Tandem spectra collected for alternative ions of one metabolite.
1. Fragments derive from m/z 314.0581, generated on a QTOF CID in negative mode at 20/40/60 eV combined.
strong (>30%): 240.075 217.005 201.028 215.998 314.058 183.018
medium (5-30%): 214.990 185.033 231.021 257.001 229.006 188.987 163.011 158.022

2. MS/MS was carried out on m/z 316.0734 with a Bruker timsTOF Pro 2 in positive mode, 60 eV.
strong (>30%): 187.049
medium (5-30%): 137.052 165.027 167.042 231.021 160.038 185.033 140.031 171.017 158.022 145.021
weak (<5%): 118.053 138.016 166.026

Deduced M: 315.0654 from 314.0581 as [M-H]-; 315.0661 from 316.0734 as [M+H]+.
What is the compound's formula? C13H12F3N3OS. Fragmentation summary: from the [M+H]+ precursor, 231.021 C9H6F3N2S+, 187.049 C8H6F3N2+, 185.033 C8H4F3N2+, 171.017 C7H2F3N2+, 160.038 C7H5F3N+. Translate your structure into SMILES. Cc1cc(C(F)(F)F)c(C#N)c(SCC(=O)NC2CC2)n1. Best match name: 2-{[3-cyano-6-methyl-4-(trifluoromethyl)pyridin-2-yl]sulfanyl}-N-cyclopropylacetamide.
